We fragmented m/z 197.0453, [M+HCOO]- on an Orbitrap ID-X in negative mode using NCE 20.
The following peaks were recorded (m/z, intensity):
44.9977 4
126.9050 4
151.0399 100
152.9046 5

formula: C8H8O3
precursor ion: C9H9O5-
fragments: 151.0399 C8H7O3-
class: Carbonyl compounds
name: 3',5'-Dihydroxyacetophenone
smiles: CC(=O)c1cc(O)cc(O)c1
